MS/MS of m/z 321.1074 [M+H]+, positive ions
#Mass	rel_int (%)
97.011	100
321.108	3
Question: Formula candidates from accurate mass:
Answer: C16H14F6 (+0.5 ppm), C16H17FN2O2S (+2.0 ppm), C11H12F4N6O (-2.3 ppm); 68 CHNOPSFCl formulas within 10 ppm
Question: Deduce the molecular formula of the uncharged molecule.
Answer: C16H17FN2O2S
Question: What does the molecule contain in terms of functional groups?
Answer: amide, phenol, tertiary amine, benzene ring, piperazine, thiophene, aryl fluoride
Question: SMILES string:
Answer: O=C(c1c(O)cccc1F)N1CCN(Cc2cccs2)CC1
Question: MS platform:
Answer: Bruker timsTOF Pro 2
Question: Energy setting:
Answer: 20/40/60 eV combined
Question: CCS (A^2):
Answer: 175.5
